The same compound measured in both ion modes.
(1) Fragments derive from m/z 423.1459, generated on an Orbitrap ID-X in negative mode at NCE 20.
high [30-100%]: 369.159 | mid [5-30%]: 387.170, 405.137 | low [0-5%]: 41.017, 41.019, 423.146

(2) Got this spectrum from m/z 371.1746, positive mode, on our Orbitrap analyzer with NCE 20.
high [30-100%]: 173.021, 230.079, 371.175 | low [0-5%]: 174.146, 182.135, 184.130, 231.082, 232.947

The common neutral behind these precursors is 388.1765 from 423.1459 as [M+Cl]-, 388.1779 from 371.1746 as [M+H-H2O]+.
1. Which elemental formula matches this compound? C17H24BF3N2O4
2. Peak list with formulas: from the [M+H-H2O]+ precursor, 230.079 C11H11F3NO+, 182.135 C9H17BNO2+, 173.021 C8H4F3O+
3. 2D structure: c1(C(=O)NC(C)(C)C(=O)NC(CC(C)C)B(O)O)ccccc1C(F)(F)F
